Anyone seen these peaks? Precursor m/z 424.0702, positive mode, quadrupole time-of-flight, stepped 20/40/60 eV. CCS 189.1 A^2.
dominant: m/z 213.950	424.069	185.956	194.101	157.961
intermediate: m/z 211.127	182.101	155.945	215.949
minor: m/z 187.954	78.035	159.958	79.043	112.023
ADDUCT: [M+H]+
FRAGMENTS: 213.950 C7H5BrNO2+; 194.101 C11H16NS+; 185.956 C6H5BrNO+
FORMULA: C18H22BrN3O2S
RDBE: 9
SMILES: O=C(Cn1cc(Br)ccc1=O)NCCc1nc(C2CCCCC2)cs1
